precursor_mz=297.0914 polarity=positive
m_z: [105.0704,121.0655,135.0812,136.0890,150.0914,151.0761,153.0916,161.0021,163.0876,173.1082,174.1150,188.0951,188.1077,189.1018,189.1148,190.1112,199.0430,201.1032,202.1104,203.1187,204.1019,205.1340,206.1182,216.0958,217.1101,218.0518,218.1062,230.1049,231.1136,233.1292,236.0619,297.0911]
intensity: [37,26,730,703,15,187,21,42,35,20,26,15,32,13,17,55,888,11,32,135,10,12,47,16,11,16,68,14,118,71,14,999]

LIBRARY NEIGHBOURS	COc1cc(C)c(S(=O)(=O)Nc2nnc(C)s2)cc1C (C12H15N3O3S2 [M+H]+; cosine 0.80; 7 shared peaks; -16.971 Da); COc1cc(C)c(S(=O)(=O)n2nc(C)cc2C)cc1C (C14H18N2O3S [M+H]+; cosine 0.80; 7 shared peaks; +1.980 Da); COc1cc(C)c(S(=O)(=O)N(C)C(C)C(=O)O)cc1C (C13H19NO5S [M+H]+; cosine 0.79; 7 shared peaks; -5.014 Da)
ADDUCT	[M+H]+
CANDIDATE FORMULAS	C13H13F5O2 (+1.9 ppm), C7H15F3N2O7 (+3.3 ppm), C13H16N2O4S (+3.5 ppm), C10H20N2O4S2 (-7.9 ppm); 47 CHNOPSFCl formulas within 10 ppm
FORMULA	C13H16N2O4S
PRECURSOR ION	C13H17N2O4S+
FRAGMENTS	199.0430 C9H11O3S+, 161.0021 C4H5N2O3S+, 136.0890 C9H12O+, 135.0812 C9H11O+, 105.0704 C8H9+
GROUPS	methoxy; sulfonamide; benzene ring
SMILES	COc1cc(C)c(S(=O)(=O)Nc2nocc2C)cc1C
INSTRUMENT	Bruker timsTOF Pro 2
COLLISION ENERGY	20 eV
CCS	167.1
